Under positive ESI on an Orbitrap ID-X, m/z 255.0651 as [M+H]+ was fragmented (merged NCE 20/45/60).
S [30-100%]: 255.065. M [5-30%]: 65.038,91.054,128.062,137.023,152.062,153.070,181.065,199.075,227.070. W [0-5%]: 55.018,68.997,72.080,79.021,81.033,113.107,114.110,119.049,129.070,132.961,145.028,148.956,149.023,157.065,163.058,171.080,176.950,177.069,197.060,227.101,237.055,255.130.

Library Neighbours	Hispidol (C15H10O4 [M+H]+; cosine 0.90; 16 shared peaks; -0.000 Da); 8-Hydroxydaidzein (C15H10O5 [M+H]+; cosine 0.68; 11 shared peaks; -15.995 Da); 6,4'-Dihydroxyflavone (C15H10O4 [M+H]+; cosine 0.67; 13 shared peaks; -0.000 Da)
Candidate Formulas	C15H10O4 (-0.3 ppm), C7H12ClFN4O3 (-1.5 ppm), C7H14N2O6S (+2.2 ppm), C10H19ClOS2 (+4.9 ppm); 16 CHNOPSFCl formulas within 5 ppm
Formula	C15H10O4
Precursor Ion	C15H11O4+
Fragments	237.055 C15H9O3+; 227.070 C14H11O3+; 65.038 C5H5+
Name	daidzein
Smiles	O=c1c(-c2ccc(O)cc2)coc2cc(O)ccc12
Reported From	Glycine max, Trifolium pratense, Pueraria montana, Cullen corylifolium, among others
